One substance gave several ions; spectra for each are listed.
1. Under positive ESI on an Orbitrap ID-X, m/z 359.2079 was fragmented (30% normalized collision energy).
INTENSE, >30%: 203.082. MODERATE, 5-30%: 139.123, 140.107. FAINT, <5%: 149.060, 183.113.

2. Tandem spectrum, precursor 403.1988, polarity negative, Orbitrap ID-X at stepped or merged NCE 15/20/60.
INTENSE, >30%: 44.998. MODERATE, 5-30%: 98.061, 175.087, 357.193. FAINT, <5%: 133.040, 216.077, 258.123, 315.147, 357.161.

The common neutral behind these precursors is 358.2006 from 359.2079 as [M+H]+; 358.2006 from 403.1988 as [M+HCOO]-.
formula: C19H26N4O3
fragments: from the [M+HCOO]- precursor, 357.193 C19H25N4O3-; 175.087 C10H11N2O-; 98.061 C5H8NO-
smiles: CC(CNC(=O)c1ccc2c(c1)NC(=O)CCN2C)N1CCCCC1=O
